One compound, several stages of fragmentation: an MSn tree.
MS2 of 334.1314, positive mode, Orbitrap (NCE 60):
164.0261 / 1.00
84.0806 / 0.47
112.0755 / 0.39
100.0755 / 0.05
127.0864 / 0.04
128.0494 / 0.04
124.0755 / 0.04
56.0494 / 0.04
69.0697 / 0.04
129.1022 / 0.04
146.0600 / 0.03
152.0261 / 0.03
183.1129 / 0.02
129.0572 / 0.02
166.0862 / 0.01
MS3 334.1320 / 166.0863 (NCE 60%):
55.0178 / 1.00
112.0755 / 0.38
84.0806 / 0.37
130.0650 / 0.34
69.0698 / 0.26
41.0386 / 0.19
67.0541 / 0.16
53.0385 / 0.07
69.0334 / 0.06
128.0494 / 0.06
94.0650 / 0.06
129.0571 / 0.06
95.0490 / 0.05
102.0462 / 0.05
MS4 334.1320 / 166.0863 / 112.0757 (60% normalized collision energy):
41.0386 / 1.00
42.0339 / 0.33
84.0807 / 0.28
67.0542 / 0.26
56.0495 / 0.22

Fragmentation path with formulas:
C17H21ClN3O2+, minus C8H9ClN2 gives C9H12NO2+, minus C3H2O gives C6H10NO+
Q: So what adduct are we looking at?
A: [M+H]+
Q: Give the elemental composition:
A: C17H20ClN3O2
Q: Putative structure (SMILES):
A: NC(=O)C1CCCN(C(=O)CCn2ccc3cc(Cl)ccc32)C1
